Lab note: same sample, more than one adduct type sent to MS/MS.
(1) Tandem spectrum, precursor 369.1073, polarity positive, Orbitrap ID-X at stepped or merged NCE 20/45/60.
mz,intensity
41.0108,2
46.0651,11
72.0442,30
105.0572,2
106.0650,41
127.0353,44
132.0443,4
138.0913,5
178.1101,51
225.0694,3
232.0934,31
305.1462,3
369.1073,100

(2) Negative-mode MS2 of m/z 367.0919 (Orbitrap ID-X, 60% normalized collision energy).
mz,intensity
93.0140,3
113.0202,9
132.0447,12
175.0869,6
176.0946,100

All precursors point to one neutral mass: 368.1000 from 369.1073 as [M+H]+; 368.0992 from 367.0919 as [M-H]-.
FORMULA: C17H18F2N2O3S
FRAGMENTS: from the [M+H]+ precursor, 178.1101 C10H14N2O+, 127.0353 C7H5F2+, 106.0650 C7H8N+, 72.0442 C3H6NO+, 46.0651 C2H8N+
SMILES: CN(C)C(=O)Cc1ccc(NS(=O)(=O)Cc2cc(F)cc(F)c2)cc1
